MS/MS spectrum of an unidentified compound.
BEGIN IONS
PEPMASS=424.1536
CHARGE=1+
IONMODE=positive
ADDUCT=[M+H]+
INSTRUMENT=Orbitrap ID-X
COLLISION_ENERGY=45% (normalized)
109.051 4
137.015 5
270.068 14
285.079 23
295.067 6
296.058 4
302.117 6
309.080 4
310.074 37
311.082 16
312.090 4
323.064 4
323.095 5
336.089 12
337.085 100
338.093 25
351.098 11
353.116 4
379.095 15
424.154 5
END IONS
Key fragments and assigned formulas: 337.085 C18H14ClN4O+; 310.074 C17H13ClN3O+; 285.079 C16H14ClN2O+
Which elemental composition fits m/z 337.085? C18H14ClN4O+
From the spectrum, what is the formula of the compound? C22H22ClN5O2
How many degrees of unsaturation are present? 14
Substructure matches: amide; methoxy; benzene ring; aryl chloride
Output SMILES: CCNC(=O)CC1N=C(c2ccc(Cl)cc2)c2cc(OC)ccc2-n2c(C)nnc21
